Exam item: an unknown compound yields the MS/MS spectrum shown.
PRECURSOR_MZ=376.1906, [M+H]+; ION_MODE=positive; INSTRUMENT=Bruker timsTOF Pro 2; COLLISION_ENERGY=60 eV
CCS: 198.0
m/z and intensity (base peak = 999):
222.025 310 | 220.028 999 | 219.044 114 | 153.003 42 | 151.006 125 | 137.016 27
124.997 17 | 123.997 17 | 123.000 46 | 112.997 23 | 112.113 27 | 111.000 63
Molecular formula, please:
C19H26ClN5O
Q: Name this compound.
2-(3-chlorophenyl)-5-methyl-N-[3-(3-methylpiperidin-1-yl)propyl]-2H-1,2,3-triazole-4-carboxamide
Annotated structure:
Cc1nn(-c2cccc(Cl)c2)nc1C(=O)NCCCN1CCCC(C)C1
